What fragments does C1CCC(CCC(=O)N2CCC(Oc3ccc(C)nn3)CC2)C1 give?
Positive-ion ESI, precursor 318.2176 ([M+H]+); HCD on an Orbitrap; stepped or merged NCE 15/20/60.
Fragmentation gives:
+++ [over 30%]: [84.081 [C5H10N+]	208.170 [C13H22NO+]]
++ [5 to 30%]: [55.054 [C4H7+]	56.049 [C3H6N+]	79.054 [C6H7+]]
+ [up to 5%]: [111.055 [C5H7N2O+]	107.085 [C8H11+]	42.034 [C2H4N+]	67.054 [C5H7+]	318.218 [C18H28N3O2+]]
